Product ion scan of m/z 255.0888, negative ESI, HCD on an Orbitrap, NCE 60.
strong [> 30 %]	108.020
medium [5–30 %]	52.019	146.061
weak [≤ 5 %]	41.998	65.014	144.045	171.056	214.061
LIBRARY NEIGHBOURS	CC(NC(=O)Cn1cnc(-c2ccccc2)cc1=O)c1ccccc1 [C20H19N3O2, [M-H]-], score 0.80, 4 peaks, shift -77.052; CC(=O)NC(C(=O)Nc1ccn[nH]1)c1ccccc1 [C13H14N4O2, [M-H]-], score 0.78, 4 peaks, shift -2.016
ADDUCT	[M-H]-
FORMULA	C13H12N4O2
RDBE	10
SMILES	O=C1CCc2cc(C(=O)Nc3ccn[nH]3)ccc2N1
